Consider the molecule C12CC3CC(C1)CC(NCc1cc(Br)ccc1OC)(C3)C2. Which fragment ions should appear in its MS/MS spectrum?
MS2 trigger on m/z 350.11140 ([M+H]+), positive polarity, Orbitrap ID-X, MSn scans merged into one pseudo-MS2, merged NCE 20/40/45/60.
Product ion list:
- DOMINANT (over 30%): 135.11677	168.96479
- INTERMEDIATE (5 to 30%): 93.06986	79.05420	90.04636	91.05420	51.02296	107.08549
